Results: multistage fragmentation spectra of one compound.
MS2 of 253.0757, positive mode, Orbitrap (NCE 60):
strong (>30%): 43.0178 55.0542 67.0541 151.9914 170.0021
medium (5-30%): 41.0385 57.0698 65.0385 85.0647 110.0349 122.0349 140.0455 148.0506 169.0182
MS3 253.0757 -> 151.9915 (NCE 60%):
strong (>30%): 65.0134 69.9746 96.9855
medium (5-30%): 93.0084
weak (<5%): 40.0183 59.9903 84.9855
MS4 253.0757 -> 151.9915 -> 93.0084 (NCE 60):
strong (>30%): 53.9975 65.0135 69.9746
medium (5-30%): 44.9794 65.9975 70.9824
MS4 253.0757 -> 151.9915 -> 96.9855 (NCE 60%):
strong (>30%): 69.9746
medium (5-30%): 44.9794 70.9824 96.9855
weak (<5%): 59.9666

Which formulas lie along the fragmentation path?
C10H13N4O2S+ -(C5H11NO)-> C5H2N3OS+ -(CHNS)-> C4HN2O+
C10H13N4O2S+ -(C5H11NO)-> C5H2N3OS+ -(C2HNO)-> C3HN2S+
{"adduct": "[M+H]+", "formula": "C10H12N4O2S", "smiles": "n1(CC2CCCO2)c(=S)[nH]c(=O)c2[nH]cnc21"}
